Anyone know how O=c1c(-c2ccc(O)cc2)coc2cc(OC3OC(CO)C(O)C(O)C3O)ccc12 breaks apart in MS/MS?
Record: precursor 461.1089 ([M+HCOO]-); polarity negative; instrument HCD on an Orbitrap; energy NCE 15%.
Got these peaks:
# mass/charge Abund label
44.9979 0.067 CHO2-
131.0711 0.052 C6H11O3-
253.0494 1.000 C15H9O4-
415.1013 0.550 C21H19O9-
461.1060 0.069
